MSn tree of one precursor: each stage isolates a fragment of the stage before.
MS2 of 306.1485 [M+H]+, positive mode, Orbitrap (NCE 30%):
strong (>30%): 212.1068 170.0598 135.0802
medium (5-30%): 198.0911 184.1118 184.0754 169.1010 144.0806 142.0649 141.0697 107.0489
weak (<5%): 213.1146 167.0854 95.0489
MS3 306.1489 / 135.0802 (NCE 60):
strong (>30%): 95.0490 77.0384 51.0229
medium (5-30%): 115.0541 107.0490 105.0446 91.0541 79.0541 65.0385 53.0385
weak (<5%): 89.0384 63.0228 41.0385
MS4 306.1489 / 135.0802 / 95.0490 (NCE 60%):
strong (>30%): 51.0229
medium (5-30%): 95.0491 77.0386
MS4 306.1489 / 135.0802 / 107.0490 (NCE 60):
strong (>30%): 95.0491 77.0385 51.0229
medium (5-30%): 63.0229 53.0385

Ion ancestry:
C20H20NO2+, minus C11H9NO gives C9H11O+, minus C3H4 gives C6H7O+
C20H20NO2+, minus C11H9NO gives C9H11O+, minus C2H4 gives C7H7O+
Formula: C20H19NO2
Smiles: CCC(Oc1ccccc1)C(=O)Nc1cccc2ccccc12
Name: N-(1-naphthyl)-2-phenoxybutanamide
